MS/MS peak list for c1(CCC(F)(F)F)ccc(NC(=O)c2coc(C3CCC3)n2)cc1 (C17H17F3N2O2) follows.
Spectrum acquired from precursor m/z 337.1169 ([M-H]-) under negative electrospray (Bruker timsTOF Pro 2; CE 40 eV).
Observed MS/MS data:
FAINT [below 5%]: [226.0639 / 130.0641 / 156.0687 [C10H8N2-] / 197.0714 [C12H9N2O-] / 170.0860 / 253.1217 / 122.0615 [C7H8NO-] / 254.0842 / 94.0342]
MODERATE [5-30%]: [94.0289 [C5H4NO-] / 263.0817]
INTENSE [above 30% of base peak]: [309.0869 [C15H12F3N2O2-]]
